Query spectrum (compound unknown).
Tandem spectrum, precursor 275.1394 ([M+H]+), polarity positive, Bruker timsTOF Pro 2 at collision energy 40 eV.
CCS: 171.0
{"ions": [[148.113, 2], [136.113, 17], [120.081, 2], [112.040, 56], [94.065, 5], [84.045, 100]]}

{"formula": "C15H18N2O3", "smiles": "CC(C)c1ccc(NC(=O)CN2C(=O)CCC2=O)cc1"}
